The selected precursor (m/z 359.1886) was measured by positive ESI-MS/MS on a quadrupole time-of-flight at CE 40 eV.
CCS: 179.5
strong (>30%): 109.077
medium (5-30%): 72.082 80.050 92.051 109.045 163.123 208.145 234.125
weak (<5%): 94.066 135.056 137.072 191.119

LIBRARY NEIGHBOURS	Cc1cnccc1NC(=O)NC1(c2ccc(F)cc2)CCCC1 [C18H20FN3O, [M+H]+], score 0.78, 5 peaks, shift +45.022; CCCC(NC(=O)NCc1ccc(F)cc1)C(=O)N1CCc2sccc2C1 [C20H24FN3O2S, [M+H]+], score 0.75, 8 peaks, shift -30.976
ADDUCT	[M+H]+
CANDIDATE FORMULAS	C13H29Cl2FN6 (-0.4 ppm), C19H23FN4O2 (+2.3 ppm), C13H25F3N4O4 (-4.1 ppm); 61 CHNOPSFCl formulas within 10 ppm
FORMULA	C19H23FN4O2
FRAGMENTS	234.125 C12H16N3O2+, 163.123 C10H15N2+, 109.045 C7H6F+, 72.082 C4H10N+
SMILES	CCCC(NC(=O)NCc1ccc(F)cc1)C(=O)NCc1cccnc1
